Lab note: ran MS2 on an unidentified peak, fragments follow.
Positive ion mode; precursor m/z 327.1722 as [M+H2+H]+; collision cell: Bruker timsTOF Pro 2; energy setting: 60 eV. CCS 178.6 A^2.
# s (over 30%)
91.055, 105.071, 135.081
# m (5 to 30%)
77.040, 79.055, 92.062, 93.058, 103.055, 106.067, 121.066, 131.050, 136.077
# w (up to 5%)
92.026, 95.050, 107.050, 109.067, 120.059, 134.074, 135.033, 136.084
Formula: C16H24N2O3S
Smiles: CS(=O)(=O)Nc1cccc2c1CCN(CC1CCCOC1)C2
